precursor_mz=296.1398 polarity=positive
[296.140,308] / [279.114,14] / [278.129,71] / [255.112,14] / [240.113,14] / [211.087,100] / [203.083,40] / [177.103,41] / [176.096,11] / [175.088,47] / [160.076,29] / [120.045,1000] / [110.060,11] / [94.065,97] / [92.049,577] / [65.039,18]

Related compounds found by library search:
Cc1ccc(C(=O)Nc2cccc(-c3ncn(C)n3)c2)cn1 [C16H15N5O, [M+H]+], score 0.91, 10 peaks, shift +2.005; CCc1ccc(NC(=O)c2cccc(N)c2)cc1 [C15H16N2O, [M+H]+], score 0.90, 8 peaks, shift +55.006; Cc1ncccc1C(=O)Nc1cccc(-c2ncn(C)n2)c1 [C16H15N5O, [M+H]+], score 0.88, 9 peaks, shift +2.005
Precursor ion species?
[M+H]+
Which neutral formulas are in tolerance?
C10H17N9S (-0.8 ppm), C17H17N3O2 (+1.5 ppm), C14H18FN3O3 (-2.4 ppm); 24 CHNOPSFCl formulas within 10 ppm
State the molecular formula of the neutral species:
C17H17N3O2
Propose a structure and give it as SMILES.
Cc1ccc(C(=O)Nc2ccc(N3CCCC3=O)cc2)cn1
MS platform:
Bruker timsTOF Pro 2
CE:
40 eV
Collision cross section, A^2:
163.4
